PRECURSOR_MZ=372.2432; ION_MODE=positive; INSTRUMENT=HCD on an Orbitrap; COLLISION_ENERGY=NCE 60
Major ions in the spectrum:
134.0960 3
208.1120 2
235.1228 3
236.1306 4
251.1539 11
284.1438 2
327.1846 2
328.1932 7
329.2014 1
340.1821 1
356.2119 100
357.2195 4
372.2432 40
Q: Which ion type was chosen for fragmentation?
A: [M]+
Q: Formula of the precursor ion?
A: C25H30N3+
Q: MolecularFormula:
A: C25H30N3+
Q: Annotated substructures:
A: aniline nitrogen; benzene ring
Q: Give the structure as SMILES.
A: CN(C)c1ccc(C(=C2C=CC(=[N+](C)C)C=C2)c2ccc(N(C)C)cc2)cc1
Q: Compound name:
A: Gentian violet cation
